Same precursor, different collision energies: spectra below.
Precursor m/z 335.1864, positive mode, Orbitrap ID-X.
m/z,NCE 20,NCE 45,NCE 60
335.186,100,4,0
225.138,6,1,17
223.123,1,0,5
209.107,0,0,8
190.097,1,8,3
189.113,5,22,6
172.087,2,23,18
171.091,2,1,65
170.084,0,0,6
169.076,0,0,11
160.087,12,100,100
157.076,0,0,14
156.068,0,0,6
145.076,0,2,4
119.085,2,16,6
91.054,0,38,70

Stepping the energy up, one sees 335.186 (C20H23N4O+) lose its lead to 160.087 (C9H10N3+).
Adduct: [M+H]+
Fragments: 189.113 C10H13N4+; 172.087 C10H10N3+; 160.087 C9H10N3+; 157.076 C10H9N2+; 119.085 C9H11+; 91.054 C7H7+
Formula: C20H22N4O
Smiles: C1c2cnc3cc(C)nn3c2CCN1C(=O)C(CC)c1ccccc1
